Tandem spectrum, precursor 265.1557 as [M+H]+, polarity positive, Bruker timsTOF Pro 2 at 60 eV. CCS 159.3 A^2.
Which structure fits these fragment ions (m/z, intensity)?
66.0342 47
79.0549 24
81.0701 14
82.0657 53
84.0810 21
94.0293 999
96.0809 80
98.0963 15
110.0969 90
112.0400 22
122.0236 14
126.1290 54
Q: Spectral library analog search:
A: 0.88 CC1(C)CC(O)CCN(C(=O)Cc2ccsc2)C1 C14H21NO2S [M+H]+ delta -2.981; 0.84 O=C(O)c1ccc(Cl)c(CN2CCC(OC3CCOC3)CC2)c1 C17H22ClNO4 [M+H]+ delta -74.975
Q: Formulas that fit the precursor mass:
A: C7H20N8OS (+1.3 ppm), C13H25ClO3 (-3.0 ppm), C14H20N2O3 (+3.9 ppm), C9H21ClN6O (+7.1 ppm); 13 CHNOPSFCl formulas within 10 ppm
Q: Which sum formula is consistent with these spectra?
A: C14H20N2O3
Q: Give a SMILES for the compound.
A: CCC1(CO)CCCN(C(=O)c2cccc(=O)[nH]2)C1
Q: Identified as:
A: 6-[3-ethyl-3-(hydroxymethyl)piperidine-1-carbonyl]-1,2-dihydropyridin-2-one
